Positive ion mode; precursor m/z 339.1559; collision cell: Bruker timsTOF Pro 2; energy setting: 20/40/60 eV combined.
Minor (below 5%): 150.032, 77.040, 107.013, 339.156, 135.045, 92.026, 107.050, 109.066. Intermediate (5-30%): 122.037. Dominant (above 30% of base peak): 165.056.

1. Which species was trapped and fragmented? [M+H]+
2. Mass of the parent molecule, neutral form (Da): 338.1478
3. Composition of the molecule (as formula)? C16H22N2O6
4. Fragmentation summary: 165.056 C9H9O3+, 122.037 C7H6O2+, 77.040 C6H5+
5. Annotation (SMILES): COc1ccc(C(=O)N2CC(O)C(N(C)CC(=O)O)C2)c(OC)c1
6. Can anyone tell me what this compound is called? 2-{[(4R)-1-(2,4-dimethoxybenzoyl)-4-hydroxypyrrolidin-3-yl](methyl)amino}acetic acid
